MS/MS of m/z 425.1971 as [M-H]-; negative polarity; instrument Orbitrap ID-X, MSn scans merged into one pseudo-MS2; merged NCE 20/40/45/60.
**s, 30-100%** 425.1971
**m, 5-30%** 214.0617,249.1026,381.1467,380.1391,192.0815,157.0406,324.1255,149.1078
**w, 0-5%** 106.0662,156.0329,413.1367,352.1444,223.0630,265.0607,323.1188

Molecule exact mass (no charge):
426.2056
What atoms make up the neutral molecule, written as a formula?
C26H26N4O2
Exercise: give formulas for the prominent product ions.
381.1467 C24H19N3O2-, 380.1391 C24H18N3O2-, 214.0617 C11H8N3O2-
Identify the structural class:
Organoheterocyclic compounds > Indoles and derivatives > Indolecarboxylic acids and derivatives
Give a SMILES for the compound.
CNC(=O)c1ccc2c(C(=Nc3cccc(CN(C)C)c3)c3ccccc3)c(O)[nH]c2c1
What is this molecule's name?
MEK inhibitor
